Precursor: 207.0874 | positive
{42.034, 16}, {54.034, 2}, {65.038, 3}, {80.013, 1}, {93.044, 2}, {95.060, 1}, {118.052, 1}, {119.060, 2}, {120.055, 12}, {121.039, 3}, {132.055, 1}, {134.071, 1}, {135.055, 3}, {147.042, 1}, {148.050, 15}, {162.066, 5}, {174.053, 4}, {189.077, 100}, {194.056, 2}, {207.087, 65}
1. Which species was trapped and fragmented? [M+H]+
2. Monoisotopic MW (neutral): 206.0804
3. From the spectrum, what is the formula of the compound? C9H10N4O2
4. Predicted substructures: carboxylic acid, pyrazole
5. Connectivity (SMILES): Cn1cc(-c2nn(C)cc2C(=O)O)cn1
6. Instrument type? Orbitrap ID-X
7. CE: NCE 20/30/60 merged
